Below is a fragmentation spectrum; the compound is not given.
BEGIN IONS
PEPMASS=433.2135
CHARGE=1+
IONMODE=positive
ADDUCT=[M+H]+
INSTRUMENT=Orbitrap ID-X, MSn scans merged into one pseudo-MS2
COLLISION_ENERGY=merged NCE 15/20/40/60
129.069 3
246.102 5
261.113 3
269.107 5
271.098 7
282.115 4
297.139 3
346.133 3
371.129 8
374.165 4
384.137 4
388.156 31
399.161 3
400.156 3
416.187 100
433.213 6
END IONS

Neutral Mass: 432.2062
Precursor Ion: C27H25N6+
Fragments: 416.187 C27H22N5+, 388.156 C25H18N5+, 371.129 C25H15N4+
Neutral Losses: H3N (ammonia) to 416.187
Formula: C27H24N6
Rdbe: 19
Class: Organoheterocyclic compounds > Pyridines and derivatives > Phenylpyridines
Groups: primary amine; benzene ring; pyridine; imidazole
Smiles: Nc1ncccc1-c1nc2ccc(-c3ccccc3)nc2n1-c1ccc(C2(N)CCC2)cc1
Name: miransertib
